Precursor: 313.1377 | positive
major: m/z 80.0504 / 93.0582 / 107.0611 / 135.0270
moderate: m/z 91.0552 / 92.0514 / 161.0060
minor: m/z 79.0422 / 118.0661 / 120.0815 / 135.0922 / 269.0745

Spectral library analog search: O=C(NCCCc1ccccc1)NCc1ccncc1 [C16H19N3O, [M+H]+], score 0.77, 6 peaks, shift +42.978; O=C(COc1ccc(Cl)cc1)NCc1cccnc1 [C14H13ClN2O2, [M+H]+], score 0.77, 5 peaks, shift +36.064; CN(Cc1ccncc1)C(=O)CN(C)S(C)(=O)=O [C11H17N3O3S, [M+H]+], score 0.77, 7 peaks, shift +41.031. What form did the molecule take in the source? [M+H]+. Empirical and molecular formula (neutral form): C18H20N2OS. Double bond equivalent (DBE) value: 10. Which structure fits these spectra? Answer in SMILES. CC(C)C(NC(=O)C1CSc2ccccc21)c1ccncc1. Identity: N-[2-methyl-1-(pyridin-4-yl)propyl]-2,3-dihydro-1-benzothiophene-3-carboxamide. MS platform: Bruker timsTOF Pro 2. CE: 60 eV. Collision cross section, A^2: 173.5.
